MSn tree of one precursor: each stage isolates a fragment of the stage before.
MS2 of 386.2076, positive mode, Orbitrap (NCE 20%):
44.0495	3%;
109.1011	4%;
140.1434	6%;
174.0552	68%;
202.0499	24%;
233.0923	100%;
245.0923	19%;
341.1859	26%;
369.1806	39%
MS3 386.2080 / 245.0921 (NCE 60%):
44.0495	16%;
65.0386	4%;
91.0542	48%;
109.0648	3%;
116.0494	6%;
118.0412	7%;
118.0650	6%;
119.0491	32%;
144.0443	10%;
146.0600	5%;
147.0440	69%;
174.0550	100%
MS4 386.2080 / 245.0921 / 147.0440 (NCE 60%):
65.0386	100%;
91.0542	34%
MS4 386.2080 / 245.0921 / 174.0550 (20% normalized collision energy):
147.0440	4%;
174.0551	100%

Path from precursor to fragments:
C21H28N3O4+, minus C8H15NO gives C13H13N2O3+, minus C4H6N2O gives C9H7O2+
C21H28N3O4+, minus C8H15NO gives C13H13N2O3+, minus C3H5NO gives C10H8NO2+
{"adduct": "[M+H]+", "formula": "C21H27N3O4", "smiles": "Cc1ccc2c(c1)C(=O)N(CC(=O)N(CCC1CCCCC1)CC(N)=O)C2=O"}
